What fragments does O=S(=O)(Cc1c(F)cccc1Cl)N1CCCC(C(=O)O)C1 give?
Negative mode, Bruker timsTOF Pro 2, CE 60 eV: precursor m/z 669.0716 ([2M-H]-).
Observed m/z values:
222.0704 | 100; 270.0365 | 15 "C12H13ClNO2S-"; 128.0713 | 10 "C6H10NO2-"; 224.0731 | 7; 194.0740 | 6; 154.0087 | 4
Collision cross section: 228.2
